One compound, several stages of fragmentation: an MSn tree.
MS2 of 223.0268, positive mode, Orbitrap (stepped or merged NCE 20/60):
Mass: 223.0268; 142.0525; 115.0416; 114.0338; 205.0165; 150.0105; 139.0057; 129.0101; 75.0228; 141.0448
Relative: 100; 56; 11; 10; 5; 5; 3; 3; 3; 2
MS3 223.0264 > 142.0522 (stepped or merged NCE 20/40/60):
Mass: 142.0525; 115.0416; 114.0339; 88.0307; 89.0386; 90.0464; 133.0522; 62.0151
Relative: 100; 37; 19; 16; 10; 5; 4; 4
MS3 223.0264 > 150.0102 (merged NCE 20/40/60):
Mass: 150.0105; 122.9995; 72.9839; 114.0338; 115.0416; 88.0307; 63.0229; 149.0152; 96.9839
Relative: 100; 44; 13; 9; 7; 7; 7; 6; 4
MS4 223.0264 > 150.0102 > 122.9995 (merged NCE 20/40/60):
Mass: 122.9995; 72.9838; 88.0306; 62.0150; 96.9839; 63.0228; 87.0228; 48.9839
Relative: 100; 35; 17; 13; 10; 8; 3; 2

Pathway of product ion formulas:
C10H8ClN2O2+ -(CH2ClO2)-> C9H6N2+
adduct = [M+H]+
formula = C10H7ClN2O2
smiles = O=C(O)c1ccn(-c2ccccc2Cl)n1
